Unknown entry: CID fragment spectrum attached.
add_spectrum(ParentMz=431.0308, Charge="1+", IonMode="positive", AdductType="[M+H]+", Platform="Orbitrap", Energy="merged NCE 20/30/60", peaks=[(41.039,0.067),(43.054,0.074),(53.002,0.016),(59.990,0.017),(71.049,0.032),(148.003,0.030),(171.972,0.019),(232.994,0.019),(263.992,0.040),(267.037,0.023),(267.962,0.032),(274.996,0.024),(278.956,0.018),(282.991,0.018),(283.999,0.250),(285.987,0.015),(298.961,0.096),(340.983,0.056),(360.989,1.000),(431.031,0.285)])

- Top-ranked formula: C17H14Cl2F2N4OS
- Report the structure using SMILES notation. c1cc(Cl)c(-n2nc(C(F)F)cc2-c2cnc(NC(=O)C(C)C)s2)c(Cl)c1
- Any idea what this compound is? BMS-5
